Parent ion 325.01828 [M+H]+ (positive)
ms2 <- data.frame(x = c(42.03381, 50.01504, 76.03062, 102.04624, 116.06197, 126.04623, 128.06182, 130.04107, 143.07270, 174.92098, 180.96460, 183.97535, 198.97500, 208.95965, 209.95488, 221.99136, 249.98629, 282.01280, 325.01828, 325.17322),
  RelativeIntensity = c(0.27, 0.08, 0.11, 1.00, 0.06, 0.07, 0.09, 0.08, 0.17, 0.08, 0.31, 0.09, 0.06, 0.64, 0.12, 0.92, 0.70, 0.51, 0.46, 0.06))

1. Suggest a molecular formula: C13H13BrN2O3
2. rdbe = 8
3. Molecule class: Pyrimidines and pyrimidine derivatives
4. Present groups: ester, methoxy, urea, benzene ring, aryl bromide
5. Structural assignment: COC(=O)C1=C(C)NC(=O)NC1c1ccc(Br)cc1
6. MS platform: Orbitrap ID-X, MSn scans merged into one pseudo-MS2
7. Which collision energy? merged NCE 20/30/40/60
